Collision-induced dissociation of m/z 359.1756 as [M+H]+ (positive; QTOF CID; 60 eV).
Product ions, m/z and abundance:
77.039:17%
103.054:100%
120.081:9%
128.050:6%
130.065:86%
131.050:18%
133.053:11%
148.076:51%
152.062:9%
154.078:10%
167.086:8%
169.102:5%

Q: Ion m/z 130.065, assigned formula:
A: C9H8N+
Q: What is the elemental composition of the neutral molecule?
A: C23H22N2O2
Q: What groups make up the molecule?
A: amide; benzene ring; pyridine
Q: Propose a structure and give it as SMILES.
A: Cc1cccc(-c2cccc(C(=O)NC3CCCc4[nH]c(=O)ccc43)c2)c1
